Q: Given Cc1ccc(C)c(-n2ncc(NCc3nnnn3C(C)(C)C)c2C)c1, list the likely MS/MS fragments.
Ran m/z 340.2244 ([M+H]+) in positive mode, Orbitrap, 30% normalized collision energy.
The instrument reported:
**intense (30-100%)** 214.1337 [C13H16N3+]
**moderate (5-30%)** 284.1623 [C14H18N7+]	241.1446	215.1413 [C13H17N3+]	201.0768
**faint (0-5%)** 340.2235 [C18H26N7+]	185.1070 [C12H13N2+]	146.0960	57.0696 [C4H9+]
